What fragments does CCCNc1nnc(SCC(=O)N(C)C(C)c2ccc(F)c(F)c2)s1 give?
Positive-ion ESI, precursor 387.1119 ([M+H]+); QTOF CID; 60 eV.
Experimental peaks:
141.0515: 100; 101.0390: 80 <C8H5+>; 121.0454: 38; 102.0380: 33 <C4H8NS+>; 91.0546: 17 <C7H7+>; 112.0875: 16; 115.0358: 16 <C6H5F2+>; 140.0825: 11; 75.0235: 10 <C6H3+>; 139.0359: 7; 129.0448: 7; 70.0404: 6; 86.0603: 6 <C4H8NO+>; 102.0124: 5 <C2H4N3S+>; 95.0299: 4; 144.0595: 3 <C5H10N3S+>; 119.0293: 2 <C8H4F+>; 104.0332: 2
